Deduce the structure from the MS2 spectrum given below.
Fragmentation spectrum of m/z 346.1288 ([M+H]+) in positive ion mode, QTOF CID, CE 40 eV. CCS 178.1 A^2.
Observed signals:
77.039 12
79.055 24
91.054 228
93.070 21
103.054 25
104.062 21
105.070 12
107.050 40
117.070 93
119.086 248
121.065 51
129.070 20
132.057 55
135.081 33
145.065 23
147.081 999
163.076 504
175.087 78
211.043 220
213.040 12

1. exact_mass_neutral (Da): 345.1210
2. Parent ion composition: C16H22F2NO3S+
3. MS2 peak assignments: 211.043 C10H11O3S+; 132.057 C9H8O+; 117.070 C9H9+; 91.054 C7H7+
4. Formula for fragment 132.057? C9H8O+
5. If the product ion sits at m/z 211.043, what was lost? C6H11F2N
6. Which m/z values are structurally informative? 91.054 = benzyl/tropylium
7. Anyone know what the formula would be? C16H21F2NO3S
8. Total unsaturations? 6
9. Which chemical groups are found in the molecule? sulfonamide, benzene ring
10. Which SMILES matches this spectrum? CC1(C)Cc2cc(S(=O)(=O)NC3CCCC(F)(F)C3)ccc2O1
